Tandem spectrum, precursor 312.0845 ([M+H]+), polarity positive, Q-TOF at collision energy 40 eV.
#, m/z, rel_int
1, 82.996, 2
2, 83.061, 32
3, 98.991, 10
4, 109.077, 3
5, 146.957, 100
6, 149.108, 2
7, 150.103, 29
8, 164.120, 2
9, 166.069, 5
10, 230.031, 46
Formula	C13H17N3O2S2
Smiles	C1CCCN(S(=O)(=O)c2cccs2)C1c1ccnn1C
